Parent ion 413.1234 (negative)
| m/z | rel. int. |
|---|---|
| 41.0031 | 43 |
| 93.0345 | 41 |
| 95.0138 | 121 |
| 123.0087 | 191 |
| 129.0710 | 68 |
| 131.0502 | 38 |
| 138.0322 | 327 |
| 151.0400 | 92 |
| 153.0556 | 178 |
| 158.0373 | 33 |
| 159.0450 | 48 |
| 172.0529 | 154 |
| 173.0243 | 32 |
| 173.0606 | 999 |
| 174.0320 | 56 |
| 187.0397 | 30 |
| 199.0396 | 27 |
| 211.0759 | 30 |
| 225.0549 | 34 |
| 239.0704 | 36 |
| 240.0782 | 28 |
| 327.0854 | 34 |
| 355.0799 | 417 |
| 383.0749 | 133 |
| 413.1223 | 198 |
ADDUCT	[M-H]-
FORMULA	C22H22O8
CLASS	Lignans, neolignans and related compounds / Lignan lactones
NP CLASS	Shikimates and Phenylpropanoids; Lignans
SMILES	COc1cc(C2c3cc4c(c(O)c3CC3COC(=O)C32)OCO4)cc(OC)c1OC
NAME	beta-Peltatin
REPORTED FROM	Podophyllum peltatum, Sinopodophyllum hexandrum, Linum flavum, Linum capitatum and 28 more
INSTRUMENT	Orbitrap ID-X, MSn scans merged into one pseudo-MS2
COLLISION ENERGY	NCE 20/40/45/60 merged
